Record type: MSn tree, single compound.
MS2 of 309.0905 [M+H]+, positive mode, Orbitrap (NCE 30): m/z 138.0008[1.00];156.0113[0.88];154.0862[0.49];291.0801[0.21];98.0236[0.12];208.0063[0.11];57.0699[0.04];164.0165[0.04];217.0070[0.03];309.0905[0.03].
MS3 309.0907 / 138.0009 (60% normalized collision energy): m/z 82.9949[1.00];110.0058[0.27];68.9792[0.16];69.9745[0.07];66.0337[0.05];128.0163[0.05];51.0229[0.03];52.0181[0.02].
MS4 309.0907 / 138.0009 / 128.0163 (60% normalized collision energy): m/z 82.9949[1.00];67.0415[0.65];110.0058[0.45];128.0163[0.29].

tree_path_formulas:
C14H17N2O4S+, minus C8H13NO3 gives C6H4NOS+
1. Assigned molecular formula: C14H16N2O4S
2. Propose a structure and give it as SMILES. c1(C(=O)O)cccnc1SC1CC(=O)N(CCCC)C1=O
